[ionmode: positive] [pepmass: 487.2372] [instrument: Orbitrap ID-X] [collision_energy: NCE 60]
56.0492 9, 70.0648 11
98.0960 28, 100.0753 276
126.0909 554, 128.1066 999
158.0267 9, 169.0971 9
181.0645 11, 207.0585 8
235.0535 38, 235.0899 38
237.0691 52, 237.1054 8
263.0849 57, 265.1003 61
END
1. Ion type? [M+H]+
2. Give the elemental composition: C25H34N4O4S
3. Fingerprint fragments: 100.0753 = methylene-morpholinium
4. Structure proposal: COc1ccc(C)cc1NC(=O)CSc1nc(=O)n(CCCN2CCOCC2)c2c1CCCC2
